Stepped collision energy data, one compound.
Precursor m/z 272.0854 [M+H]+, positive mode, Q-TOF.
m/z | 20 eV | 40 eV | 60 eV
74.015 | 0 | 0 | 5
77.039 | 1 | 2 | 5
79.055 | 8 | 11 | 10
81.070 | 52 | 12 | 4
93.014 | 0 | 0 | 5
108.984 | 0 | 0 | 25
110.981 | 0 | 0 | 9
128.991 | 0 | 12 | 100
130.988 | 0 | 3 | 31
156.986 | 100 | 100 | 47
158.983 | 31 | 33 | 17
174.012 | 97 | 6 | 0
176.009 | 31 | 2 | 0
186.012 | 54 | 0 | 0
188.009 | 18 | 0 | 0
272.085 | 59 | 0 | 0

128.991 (C6H3ClF+) becomes the base peak at high energy, while 156.986 (C7H3ClFO+) holds that role at low energy.
fragments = 186.012 C8H6ClFNO+; 174.012 C7H6ClFNO+; 156.986 C7H3ClFO+; 128.991 C6H3ClF+; 108.984 C6H2Cl+; 81.070 C6H9+; 79.055 C6H7+
formula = C13H15ClFNO2
smiles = O=C(NCCC1CCCO1)c1cc(Cl)ccc1F
